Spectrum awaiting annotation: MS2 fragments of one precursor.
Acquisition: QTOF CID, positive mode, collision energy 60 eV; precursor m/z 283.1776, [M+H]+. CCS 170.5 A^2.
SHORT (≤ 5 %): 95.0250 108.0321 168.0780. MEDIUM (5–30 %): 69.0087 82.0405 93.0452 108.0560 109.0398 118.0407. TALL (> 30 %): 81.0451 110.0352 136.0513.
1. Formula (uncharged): C13H22N4O3
2. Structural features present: methoxy; urea; pyrazole
3. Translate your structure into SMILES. COCCn1ccc(NC(=O)N2CC(OC(C)C)C2)n1
